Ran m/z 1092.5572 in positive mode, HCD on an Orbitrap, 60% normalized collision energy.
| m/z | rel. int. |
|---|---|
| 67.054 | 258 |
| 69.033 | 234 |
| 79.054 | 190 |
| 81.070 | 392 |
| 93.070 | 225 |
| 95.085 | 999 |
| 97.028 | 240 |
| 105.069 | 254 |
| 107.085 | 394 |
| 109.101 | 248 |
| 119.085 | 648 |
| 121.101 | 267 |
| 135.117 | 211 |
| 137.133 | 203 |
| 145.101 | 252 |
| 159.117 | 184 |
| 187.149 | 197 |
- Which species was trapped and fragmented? [M+NH4]+
- Exact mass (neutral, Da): 1074.5247
- Based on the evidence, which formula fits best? C52H82O23
- Structural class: Prenol lipids / Terpene glycosides
- Putative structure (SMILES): O(C1OCC(O)(CO)C1O)C1C(O)C(OC2CCC3(C)C(CCC4(C)C3CC=C3C5CC(C)(C)CCC5(C(=O)OC5OC(CO)C(O)C(O)C5O)C(O)CC34C)C2(C)C)OC(C(=O)O)C1OC1OCC(O)C(O)C1O
